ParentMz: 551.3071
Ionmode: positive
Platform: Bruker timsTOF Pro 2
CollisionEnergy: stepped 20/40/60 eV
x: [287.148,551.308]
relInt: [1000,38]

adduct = [2M+Na]+
formula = C13H20N4O2
